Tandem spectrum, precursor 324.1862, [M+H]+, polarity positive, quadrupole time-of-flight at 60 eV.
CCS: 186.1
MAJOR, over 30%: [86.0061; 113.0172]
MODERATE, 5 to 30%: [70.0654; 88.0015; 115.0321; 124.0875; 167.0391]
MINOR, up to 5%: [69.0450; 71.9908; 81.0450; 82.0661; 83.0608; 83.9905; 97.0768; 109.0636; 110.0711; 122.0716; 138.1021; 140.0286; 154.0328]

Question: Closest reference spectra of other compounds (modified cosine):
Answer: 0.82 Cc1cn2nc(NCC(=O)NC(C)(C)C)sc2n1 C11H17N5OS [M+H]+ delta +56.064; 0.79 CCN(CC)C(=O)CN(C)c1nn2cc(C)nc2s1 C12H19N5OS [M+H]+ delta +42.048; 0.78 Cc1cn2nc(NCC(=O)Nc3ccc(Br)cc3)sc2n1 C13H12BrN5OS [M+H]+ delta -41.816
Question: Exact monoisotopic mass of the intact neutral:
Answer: 323.1780
Question: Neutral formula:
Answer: C15H25N5OS
Question: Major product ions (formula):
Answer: 167.0391 C6H7N4S+; 97.0768 C5H9N2+; 70.0654 C4H8N+
Question: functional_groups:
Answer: alcohol; tertiary amine; piperazine; imidazole
Question: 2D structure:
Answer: n1c(C)cn2nc(N3CCN(CC(O)C(C)(C)C)CC3)sc12
